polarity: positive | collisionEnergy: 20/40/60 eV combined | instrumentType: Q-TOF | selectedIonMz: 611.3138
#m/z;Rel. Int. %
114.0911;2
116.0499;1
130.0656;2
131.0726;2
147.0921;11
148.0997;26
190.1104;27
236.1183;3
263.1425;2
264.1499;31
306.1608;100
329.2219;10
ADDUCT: [2M+H]+
NEUTRAL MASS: 305.1528
PRECURSOR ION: C38H39N6O2+
FRAGMENTS: 306.1608 C19H20N3O+, 264.1499 C17H18N3+, 236.1183 C15H14N3+, 148.0997 C9H12N2+, 147.0921 C9H11N2+
FORMULA: C19H19N3O
SMILES: CC(=O)N1CCCN(Cc2cccc(C#N)c2)c2ccccc21
